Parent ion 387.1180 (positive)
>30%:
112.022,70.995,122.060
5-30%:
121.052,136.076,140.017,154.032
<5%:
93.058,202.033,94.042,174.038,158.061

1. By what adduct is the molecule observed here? [M+H]+
2. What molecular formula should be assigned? C20H19FN2O3S
3. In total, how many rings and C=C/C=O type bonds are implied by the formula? 12
4. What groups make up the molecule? amide, methoxy, benzene ring, thiazole, aryl fluoride
5. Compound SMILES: COc1ccc(COc2cccc(F)c2)cc1NC(=O)Cc1csc(C)n1
6. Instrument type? Bruker timsTOF Pro 2
7. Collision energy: 60 eV
8. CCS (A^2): 188.9
